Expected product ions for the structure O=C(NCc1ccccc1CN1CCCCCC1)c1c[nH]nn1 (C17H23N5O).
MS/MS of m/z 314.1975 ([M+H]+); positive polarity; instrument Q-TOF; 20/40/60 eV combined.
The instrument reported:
91.0545 (9), 93.0701 (9), 96.0195 (42), 98.0969 (5), 100.1122 (4), 105.0702 (11), 115.0544 (4), 118.0656 (31), 120.0813 (31), 132.0812 (4), 146.0606 (5), 202.1596 (5), 215.0932 (23), 245.1654 (5), 314.1978 (100)
Ion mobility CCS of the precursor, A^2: 174.3
